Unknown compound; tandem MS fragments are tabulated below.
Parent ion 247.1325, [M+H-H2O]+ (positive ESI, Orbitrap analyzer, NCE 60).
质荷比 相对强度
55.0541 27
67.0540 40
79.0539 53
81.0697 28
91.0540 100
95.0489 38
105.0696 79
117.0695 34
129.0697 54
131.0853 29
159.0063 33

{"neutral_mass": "264.1362", "precursor_ion": "C15H19O3+", "fragments": "131.0853 C10H11+; 129.0697 C10H9+; 117.0695 C9H9+; 105.0696 C8H9+; 95.0489 C6H7O+; 91.0540 C7H7+; 79.0539 C6H7+; 67.0540 C5H7+", "formula": "C15H20O4", "rdbe": "6", "class": "Lipids and lipid-like molecules > Prenol lipids > Terpene lactones", "np_class": "Terpenoids; Sesquiterpenoids; Secogermacrane sesquiterpenoids", "groups": "lactone", "name": "(4R)-3-methylidene-4-[(E)-3-methyl-4-(4-methyl-5-oxooxolan-2-yl)but-2-enyl]oxolan-2-one", "smiles": "C=C1C(=O)OCC1CC=C(C)CC1CC(C)C(=O)O1", "reported_from": "Anthemis pseudocotula, Anthemis indurata, Anthemis cotula, among others"}
